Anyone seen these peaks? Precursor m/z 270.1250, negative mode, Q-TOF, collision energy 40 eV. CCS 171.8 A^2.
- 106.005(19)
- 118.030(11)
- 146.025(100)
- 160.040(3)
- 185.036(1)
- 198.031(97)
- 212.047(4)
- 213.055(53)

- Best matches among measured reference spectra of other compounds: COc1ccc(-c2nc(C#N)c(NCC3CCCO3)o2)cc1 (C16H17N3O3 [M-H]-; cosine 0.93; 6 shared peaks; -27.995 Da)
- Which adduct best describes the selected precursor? [M-H]-
- Write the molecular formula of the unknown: C15H17N3O2
- How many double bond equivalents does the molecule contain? 9
- Structure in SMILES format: COc1ccc(-c2nc(C#N)c(NCC(C)C)o2)cc1
